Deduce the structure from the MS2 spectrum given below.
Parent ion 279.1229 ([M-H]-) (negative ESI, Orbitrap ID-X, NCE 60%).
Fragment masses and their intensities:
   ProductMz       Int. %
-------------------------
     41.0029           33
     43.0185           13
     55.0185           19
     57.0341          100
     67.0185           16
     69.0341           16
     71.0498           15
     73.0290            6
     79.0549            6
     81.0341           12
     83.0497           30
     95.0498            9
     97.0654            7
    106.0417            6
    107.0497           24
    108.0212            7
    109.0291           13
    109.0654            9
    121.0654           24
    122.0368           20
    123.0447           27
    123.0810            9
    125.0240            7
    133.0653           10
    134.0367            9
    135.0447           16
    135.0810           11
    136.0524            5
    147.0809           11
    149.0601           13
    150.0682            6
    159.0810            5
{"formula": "C15H20O5", "np_class": "Terpenoids > Sesquiterpenoids", "smiles": "CC1=C2CC3OC3(C)CCC3OC3(C)CC2(O)OC1=O", "reported_from": "Smyrnium perfoliatum, Smyrnium olusatrum"}
